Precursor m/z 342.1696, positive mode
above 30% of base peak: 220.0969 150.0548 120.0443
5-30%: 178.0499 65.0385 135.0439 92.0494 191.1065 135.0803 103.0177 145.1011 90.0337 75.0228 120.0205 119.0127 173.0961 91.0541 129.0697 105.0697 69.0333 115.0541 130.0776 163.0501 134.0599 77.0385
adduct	[M+H]+
neutral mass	341.1627
formula	C20H23NO4
fragments	220.0969 C12H14NO3+; 191.1065 C12H15O2+; 178.0499 C9H8NO3+; 150.0548 C8H8NO2+; 135.0803 C9H11O+; 135.0439 C8H7O2+; 120.0443 C7H6NO+; 92.0494 C6H6N+
smiles	COC(=O)c1cccc(NC(=O)CCCOc2ccc(C)cc2C)c1
instrument	Orbitrap ID-X, MSn scans merged into one pseudo-MS2
collision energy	merged NCE 15/20/30/40/60
